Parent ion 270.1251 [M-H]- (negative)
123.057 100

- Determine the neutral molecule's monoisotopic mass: 271.1321
- What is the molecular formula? C15H17N3O2
- What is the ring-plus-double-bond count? 9
- Structural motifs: amide; benzene ring; pyrimidine
- Propose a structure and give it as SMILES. Cc1ncn(CCC(=O)Nc2ccccc2)c(=O)c1C
- What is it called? 3-(4,5-dimethyl-6-oxo-1,6-dihydropyrimidin-1-yl)-N-phenylpropanamide
- Instrument: Bruker timsTOF Pro 2
- Collision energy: 20/40/60 eV combined
- CCS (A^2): 178.9
